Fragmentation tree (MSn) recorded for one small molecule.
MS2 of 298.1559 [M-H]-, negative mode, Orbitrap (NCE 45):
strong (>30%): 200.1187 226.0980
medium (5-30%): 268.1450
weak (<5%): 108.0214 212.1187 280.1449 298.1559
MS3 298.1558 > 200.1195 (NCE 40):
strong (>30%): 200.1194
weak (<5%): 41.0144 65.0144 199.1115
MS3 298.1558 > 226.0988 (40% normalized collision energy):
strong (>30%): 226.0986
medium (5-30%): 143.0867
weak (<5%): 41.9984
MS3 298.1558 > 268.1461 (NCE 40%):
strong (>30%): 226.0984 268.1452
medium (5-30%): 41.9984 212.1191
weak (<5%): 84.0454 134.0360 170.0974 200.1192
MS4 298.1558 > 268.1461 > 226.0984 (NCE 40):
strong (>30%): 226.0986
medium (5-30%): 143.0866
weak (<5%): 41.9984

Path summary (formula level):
C17H20N3O2- -(C5H6O2)-> C12H14N3-
C17H20N3O2- -(C4H8O)-> C13H12N3O-
C17H20N3O2- -(CH2O)-> C16H18N3O- -(C3H6)-> C13H12N3O-
Empirical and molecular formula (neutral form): C17H21N3O2. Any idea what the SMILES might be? Cc1cc(C)c(-c2cc(NC(=O)C3CCOC3)n[nH]2)cc1C.
